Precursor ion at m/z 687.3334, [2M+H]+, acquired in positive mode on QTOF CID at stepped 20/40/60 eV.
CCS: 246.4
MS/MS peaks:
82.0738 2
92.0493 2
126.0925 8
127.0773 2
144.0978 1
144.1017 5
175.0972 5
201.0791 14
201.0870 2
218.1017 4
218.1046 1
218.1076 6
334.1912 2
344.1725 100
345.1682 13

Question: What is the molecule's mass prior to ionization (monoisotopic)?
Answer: 343.1644
Question: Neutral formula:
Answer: C17H21N5O3
Question: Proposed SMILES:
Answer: C1CC(NC(=O)Nc2cnn(Cc3cccnc3)c2)CCC1C(=O)O
